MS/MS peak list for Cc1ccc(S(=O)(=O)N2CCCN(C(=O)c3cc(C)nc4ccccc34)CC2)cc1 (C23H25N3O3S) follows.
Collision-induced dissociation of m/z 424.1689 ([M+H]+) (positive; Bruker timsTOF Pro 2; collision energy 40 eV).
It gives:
strong (>30%): 143.0733 [C10H9N+] 144.0808 [C10H10N+] 170.0605 [C11H8NO+] 424.1701 [C23H26N3O3S+]
medium (5-30%): 142.0657 [C10H8N+] 157.0890 171.0673
weak (<5%): 268.1435 [C16H18N3O+]
Collision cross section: 200.3
